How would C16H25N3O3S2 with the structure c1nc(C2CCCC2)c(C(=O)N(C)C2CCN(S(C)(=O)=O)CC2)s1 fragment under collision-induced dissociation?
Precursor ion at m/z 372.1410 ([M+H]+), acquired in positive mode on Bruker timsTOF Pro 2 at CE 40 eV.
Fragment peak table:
180.048 100 | 162.038 49 | 84.081 8 | 135.026 8 | 136.023 8 | 118.065 8 | 152.053 7 | 182.045 6 | 211.091 5 | 108.012 3
